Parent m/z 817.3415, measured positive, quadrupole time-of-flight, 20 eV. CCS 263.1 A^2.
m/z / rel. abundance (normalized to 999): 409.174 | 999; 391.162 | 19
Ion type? [2M+H]+. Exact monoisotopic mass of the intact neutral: 408.1661. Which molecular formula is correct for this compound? C21H23F3N2O3. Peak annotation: 409.174 C21H24F3N2O3+.
